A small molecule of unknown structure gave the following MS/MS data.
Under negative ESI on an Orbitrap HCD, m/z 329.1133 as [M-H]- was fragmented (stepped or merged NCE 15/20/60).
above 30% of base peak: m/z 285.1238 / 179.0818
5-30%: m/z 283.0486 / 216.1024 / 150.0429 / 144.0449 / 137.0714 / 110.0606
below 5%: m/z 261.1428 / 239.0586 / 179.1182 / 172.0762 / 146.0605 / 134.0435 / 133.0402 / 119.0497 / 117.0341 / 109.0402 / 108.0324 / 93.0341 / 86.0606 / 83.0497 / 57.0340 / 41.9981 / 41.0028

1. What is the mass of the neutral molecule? 330.1216
2. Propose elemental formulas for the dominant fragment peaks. 285.1238 C16H17N2O3-, 283.0486 C15H9NO5-, 179.0818 C9H11N2O2-, 150.0429 C7H6N2O2-, 144.0449 C9H6NO-, 137.0714 C7H9N2O-, 110.0606 C6H8NO-, 108.0324 C5H4N2O-
3. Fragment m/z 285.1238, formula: C16H17N2O3-
4. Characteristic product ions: 41.9981 = cyanate
5. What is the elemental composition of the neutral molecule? C17H18N2O5
6. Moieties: carboxylic acid, amide, benzene ring
7. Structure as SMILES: CCCc1nc(C(=O)N2CCOc3ccccc3C2C(=O)O)co1
